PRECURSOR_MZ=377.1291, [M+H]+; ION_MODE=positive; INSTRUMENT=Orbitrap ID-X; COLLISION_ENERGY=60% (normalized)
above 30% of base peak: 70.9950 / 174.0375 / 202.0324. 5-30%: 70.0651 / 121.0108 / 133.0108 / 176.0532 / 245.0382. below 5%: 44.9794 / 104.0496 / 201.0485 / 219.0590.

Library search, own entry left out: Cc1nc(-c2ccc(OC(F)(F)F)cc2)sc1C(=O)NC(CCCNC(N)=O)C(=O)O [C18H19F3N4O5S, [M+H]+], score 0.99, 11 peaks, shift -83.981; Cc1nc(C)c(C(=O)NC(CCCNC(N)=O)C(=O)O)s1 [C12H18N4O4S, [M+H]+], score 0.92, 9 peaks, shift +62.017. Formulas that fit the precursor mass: C25H16N2O2 (+1.7 ppm), C15H23ClFN4O2P (-3.4 ppm), C17H20N4O4S (+3.4 ppm), C13H25FO9S (+4.0 ppm); 65 CHNOPSFCl formulas within 5 ppm. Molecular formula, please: C17H20N4O4S. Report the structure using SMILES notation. O=C(N)NCCCC(NC(=O)c1sc(-c2ccccc2)nc1C)C(=O)O. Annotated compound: EiM08-03954.
